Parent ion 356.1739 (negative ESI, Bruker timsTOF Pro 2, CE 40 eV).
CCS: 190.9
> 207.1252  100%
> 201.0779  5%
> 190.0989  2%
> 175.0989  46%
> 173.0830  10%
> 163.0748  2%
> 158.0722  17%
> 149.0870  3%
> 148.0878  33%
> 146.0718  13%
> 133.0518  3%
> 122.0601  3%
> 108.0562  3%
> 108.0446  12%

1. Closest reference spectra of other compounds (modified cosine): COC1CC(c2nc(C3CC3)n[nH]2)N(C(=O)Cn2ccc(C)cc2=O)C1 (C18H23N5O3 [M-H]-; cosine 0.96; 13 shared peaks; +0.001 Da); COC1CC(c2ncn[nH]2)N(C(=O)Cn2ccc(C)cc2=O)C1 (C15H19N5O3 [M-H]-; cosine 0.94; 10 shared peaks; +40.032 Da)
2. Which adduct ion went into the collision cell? [M-H]-
3. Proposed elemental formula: C18H23N5O3
4. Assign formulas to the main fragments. 207.1252 C10H15N4O-; 201.0779 C10H9N4O-; 175.0989 C9H11N4-; 173.0830 C9H9N4-; 158.0722 C9H8N3-; 148.0878 C8H10N3-; 146.0718 C8H8N3-; 108.0446 C6H6NO-
5. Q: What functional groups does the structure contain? amide, methoxy, pyridine, pyrrolidine
6. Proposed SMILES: COC1CC(c2nc(C3CC3)n[nH]2)N(C(=O)Cn2cccc(C)c2=O)C1
